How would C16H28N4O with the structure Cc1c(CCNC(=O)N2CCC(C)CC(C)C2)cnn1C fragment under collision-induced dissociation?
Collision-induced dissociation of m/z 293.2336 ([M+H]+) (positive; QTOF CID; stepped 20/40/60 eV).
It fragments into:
154.123 100 = C9H16NO+
293.234 40 = C16H29N4O+
123.093 24 = C7H11N2+
128.144 19 = C8H18N+
69.070 12 = C5H9+
112.077 10 = C6H10NO+
98.097 8 = C6H12N+
126.129 7 = C8H16N+
166.098 6 = C8H12N3O+
112.113 6 = C7H14N+
109.102 4 = C8H13+
84.081 4 = C5H10N+
98.061 3 = C5H8NO+
82.066 3 = C5H8N+
83.086 3 = C6H11+
111.082 2 = C7H11O+
